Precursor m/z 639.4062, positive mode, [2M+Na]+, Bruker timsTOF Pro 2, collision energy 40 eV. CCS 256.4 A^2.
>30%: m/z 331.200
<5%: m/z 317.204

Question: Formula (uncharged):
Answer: C17H28N2O3
Question: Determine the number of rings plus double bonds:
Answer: 5
